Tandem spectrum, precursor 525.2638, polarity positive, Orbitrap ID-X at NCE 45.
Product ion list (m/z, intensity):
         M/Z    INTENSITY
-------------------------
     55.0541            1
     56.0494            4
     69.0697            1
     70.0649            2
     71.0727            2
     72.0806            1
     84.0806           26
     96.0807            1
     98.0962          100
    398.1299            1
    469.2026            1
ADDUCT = [M+H]+
NEUTRAL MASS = 524.2570
FORMULA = C27H36N6O3S
PRECURSOR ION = C27H37N6O3S+
DIAGNOSTIC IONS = 70.0649 = pyrrolinium (proline/pyrrolidine immonium)
RDBE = 13
CLASS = Benzenesulfonamides
SMILES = Cc1cnc(Nc2ccc(OCCN3CCCC3)cc2)nc1Nc1cccc(S(=O)(=O)NC(C)(C)C)c1
NAME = Fedratinib
